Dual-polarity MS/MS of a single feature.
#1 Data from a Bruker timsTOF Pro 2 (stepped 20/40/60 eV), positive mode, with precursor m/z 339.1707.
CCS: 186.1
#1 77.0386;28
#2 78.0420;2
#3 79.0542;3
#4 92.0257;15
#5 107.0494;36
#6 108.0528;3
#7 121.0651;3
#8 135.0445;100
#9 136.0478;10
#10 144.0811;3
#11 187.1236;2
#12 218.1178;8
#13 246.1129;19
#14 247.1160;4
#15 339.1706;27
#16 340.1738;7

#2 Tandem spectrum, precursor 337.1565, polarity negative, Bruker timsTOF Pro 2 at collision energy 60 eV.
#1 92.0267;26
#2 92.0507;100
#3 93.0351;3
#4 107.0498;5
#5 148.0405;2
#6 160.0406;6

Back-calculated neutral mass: 338.1634 from 339.1707 as [M+H]+; 338.1638 from 337.1565 as [M-H]-.
1. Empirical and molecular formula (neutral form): C20H22N2O3
2. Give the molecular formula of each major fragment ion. from the [M+H]+ precursor, 246.1129 C14H16NO3+, 135.0445 C8H7O2+, 107.0494 C7H7O+, 92.0257 C6H4O+, 77.0386 C6H5+
3. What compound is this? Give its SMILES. COc1cccc(C(=O)N2CCC(C(=O)Nc3ccccc3)CC2)c1
4. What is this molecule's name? 1-(3-methoxybenzoyl)-N-phenylpiperidine-4-carboxamide
